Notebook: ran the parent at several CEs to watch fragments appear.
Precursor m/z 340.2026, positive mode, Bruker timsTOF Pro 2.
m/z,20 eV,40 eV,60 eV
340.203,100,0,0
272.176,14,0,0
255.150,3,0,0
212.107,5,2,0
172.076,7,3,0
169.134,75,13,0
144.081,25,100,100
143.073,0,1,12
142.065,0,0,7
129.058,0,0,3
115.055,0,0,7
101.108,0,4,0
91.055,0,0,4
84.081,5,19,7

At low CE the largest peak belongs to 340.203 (C20H26N3O2+); by high CE, 144.081 (C10H10N+) is largest.
What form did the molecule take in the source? [M+H]+. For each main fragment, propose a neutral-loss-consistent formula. 272.176 C16H22N3O+; 169.134 C9H17N2O+; 144.081 C10H10N+; 143.073 C10H9N+; 84.081 C5H10N+. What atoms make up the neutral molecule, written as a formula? C20H25N3O2. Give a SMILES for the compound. Cc1cccc2c(CC(=O)N3CCC(NC(=O)C4CC4)CC3)c[nH]c12. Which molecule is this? N-{1-[2-(7-methyl-1H-indol-3-yl)acetyl]piperidin-4-yl}cyclopropanecarboxamide.
